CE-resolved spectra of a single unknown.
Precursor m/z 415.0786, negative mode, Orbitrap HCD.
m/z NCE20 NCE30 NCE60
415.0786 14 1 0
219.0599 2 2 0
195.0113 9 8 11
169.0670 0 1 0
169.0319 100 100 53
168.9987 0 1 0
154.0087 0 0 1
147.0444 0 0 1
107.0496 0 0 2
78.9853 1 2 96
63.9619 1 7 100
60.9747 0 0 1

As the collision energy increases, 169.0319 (C8H9O2S-) gives way to 63.9619 (O2S-) as the dominant ion.
{"adduct": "[M-H]-", "fragments": "195.0113 C9H7O3S-, 169.0319 C8H9O2S-, 78.9853 CH3O2S-, 63.9619 O2S-", "formula": "C20H20N2O4S2", "smiles": "c1cc(OC)ccc1-c1nc(NC(=O)CS(=O)(=O)c2ccc(C)cc2)sc1C"}
